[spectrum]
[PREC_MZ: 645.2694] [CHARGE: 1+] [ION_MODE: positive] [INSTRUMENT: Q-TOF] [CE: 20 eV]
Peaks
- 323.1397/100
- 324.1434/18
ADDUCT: [2M+H]+
NEUTRAL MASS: 322.1317
FORMULA: C19H18N2O3
FRAGMENTS: 323.1397 C19H19N2O3+
